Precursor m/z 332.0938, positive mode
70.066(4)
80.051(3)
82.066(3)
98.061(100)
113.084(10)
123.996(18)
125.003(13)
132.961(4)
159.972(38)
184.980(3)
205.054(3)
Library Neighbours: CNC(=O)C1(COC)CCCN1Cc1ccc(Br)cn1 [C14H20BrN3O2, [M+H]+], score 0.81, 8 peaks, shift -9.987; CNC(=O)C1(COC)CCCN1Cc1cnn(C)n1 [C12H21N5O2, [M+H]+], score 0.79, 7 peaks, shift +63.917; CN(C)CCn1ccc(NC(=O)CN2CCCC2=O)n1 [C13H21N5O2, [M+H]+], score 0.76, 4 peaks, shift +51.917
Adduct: [M+H]+
Candidate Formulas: C14H19Cl2N3O2 (+3.3 ppm), C13H13N7O2S (+4.2 ppm), C7H13ClF3N9O (-5.6 ppm), C11H15FN5O4P (+5.9 ppm); 67 CHNOPSFCl formulas within 10 ppm
Formula: C14H19Cl2N3O2
Precursor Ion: C14H20Cl2N3O2+
Fragments: 159.972 C6H4Cl2N+; 123.996 C6H3ClN+; 113.084 C6H11NO+; 98.061 C5H8NO+; 70.066 C4H8N+
Diagnostic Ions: 70.066 = pyrrolinium (proline/pyrrolidine immonium)
Smiles: CNC(=O)C1(COC)CCCN1Cc1ncc(Cl)cc1Cl
Instrument: Bruker timsTOF Pro 2
Collision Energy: 60 eV
